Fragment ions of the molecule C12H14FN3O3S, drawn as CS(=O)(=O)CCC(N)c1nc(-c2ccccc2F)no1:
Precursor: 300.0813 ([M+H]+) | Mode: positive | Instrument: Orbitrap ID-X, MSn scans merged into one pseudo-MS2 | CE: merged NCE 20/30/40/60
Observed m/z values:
Dominant [above 30% of base peak]: 56.0492 [C3H6N+] | Intermediate [5-30%]: 137.0508 [C7H6FN2+], 136.0423 [C4H10NO2S+], 75.0229 [C6H3+] | Minor [below 5%]: 165.0455 [C8H6FN2O+], 123.0352, 90.0337
